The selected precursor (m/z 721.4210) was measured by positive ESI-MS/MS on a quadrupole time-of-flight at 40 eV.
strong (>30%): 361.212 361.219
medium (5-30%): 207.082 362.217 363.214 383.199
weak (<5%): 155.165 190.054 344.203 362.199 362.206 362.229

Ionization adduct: [2M+H]+. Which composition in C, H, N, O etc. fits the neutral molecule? C17H32N2O4S. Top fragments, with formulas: 190.054 C7H12NO3S+. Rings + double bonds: 3. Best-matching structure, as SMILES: CC1CC(C)(C)CC(CO)(NC(=O)C2CCN(S(C)(=O)=O)CC2)C1.
